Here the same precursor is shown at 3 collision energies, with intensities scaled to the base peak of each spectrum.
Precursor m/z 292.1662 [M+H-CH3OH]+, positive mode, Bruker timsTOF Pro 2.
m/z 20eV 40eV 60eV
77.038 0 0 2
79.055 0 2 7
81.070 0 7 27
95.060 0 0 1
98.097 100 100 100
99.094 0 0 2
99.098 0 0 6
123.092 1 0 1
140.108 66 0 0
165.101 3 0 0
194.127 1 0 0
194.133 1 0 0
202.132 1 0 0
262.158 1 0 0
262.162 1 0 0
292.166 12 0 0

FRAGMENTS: 140.108 C8H14NO+, 98.097 C6H12N+, 81.070 C6H9+
FORMULA: C16H25N3O4
SMILES: COC1(c2nc(C3(NC(C)=O)CCCCC3)no2)CCOCC1
